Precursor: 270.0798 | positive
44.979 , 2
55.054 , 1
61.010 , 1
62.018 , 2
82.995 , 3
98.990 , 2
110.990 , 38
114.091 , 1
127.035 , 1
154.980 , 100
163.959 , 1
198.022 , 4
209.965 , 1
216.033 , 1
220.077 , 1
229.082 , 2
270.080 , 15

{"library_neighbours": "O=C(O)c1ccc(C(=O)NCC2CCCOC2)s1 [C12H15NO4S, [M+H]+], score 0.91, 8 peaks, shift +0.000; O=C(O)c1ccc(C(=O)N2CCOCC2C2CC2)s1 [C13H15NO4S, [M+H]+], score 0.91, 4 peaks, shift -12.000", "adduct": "[M+H]+", "formula": "C12H15NO4S", "precursor_ion": "C12H16NO4S+", "fragments": "198.022 C8H8NO3S+, 154.980 C6H3O3S+, 110.990 C5H3OS+", "smiles": "CCC1COCCN1C(=O)c1ccc(C(=O)O)s1", "instrument": "Orbitrap ID-X", "collision_energy": "NCE 20/30/60 merged"}
